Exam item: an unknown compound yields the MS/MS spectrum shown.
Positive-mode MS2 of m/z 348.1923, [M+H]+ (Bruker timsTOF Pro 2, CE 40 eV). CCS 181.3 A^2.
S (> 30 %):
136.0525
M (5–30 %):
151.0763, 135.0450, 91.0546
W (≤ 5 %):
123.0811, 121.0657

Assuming [M+H]+, subtracting the adduct gives 348.1923 - 1.0073 = 347.1850 Da for the neutral.
Elemental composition C18H25N3O4 (+1.5 ppm, RDBE 8), picked from 35 formulas within 10 ppm.
Main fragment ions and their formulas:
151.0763 C9H11O2+, loss of C9H15N3O2
136.0525 C6H6N3O+, loss of C12H20O3
135.0450 C8H7O2+, loss of C10H19N3O2
91.0546 C7H7+, loss of C11H19N3O4; benzyl/tropylium
Substructures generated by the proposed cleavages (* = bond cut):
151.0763 *Cc1cccc(OC)c1OC
135.0450 *c1cccc(OC)c1OC
Structure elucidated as C1CC(C(NCc2cccc(OC)c2OC)c2nc(C)no2)CCO1; its formula is C18H25N3O4.
